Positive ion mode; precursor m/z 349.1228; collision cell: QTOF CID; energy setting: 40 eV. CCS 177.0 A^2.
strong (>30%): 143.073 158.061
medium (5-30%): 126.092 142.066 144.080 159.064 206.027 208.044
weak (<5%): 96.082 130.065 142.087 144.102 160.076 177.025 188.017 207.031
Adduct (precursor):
[M+H]+
What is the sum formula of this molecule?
C17H20N2O4S
functional_groups:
carboxylic acid; sulfonamide; benzene ring; pyridine; pyrrolidine
In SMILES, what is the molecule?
CCC1C(C(=O)O)CCN1S(=O)(=O)c1c(C)ccc2ncccc12
What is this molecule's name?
2-ethyl-1-[(6-methylquinolin-5-yl)sulfonyl]pyrrolidine-3-carboxylic acid
